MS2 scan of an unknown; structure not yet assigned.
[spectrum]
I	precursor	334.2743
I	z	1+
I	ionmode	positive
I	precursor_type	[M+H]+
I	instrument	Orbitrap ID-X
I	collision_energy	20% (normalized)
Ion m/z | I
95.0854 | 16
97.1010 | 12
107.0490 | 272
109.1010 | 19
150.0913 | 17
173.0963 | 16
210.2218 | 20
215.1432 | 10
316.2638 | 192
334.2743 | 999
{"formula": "C21H35NO2", "class": "Benzenoids > Benzene and substituted derivatives > Phenethylamines", "smiles": "CCC(C)CC(C)C=CCCC(O)C(Cc1ccc(O)cc1)NC", "name": "4-[(E)-3-Hydroxy-8,10-dimethyl-2-(methylamino)dodec-6-enyl]phenol"}
